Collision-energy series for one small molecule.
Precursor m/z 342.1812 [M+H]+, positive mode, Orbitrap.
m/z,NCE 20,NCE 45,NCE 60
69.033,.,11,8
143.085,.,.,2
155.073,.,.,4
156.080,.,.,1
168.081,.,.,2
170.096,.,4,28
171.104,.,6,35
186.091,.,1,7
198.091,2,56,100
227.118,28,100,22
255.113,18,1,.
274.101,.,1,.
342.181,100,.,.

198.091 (C13H12NO+) becomes the base peak at high energy, while 342.181 (C19H24N3O3+) holds that role at low energy.
Fragments: 255.113 C15H15N2O2+, 227.118 C14H15N2O+, 198.091 C13H12NO+, 171.104 C12H13N+, 170.096 C12H12N+, 69.033 C4H5O+
Formula: C19H23N3O3
Smiles: c1ccc2c(C(=O)NCC(=O)N3CCOCC3)c(C)c(CC)nc2c1
